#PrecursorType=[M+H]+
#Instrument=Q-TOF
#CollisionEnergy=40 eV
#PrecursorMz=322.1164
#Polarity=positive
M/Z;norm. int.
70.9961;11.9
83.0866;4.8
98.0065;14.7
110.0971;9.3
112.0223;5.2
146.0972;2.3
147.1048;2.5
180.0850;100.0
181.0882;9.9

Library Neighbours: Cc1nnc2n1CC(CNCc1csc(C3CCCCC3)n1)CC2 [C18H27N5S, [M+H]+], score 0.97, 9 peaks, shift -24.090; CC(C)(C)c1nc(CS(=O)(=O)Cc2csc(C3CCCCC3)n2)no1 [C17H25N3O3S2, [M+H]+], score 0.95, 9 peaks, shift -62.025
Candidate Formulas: C11H12FN9O2 (-2.1 ppm), C14H19N5S2 (+2.9 ppm), C10H16F5N3O3 (-6.4 ppm); 54 CHNOPSFCl formulas within 10 ppm
Formula: C14H19N5S2
Fragments: 180.0850 C10H14NS+, 112.0223 C5H6NS+, 98.0065 C4H4NS+
Smiles: Nc1cc(N)nc(SCc2csc(C3CCCCC3)n2)n1
Name: 2-{[(2-cyclohexyl-1,3-thiazol-4-yl)methyl]sulfanyl}pyrimidine-4,6-diamine
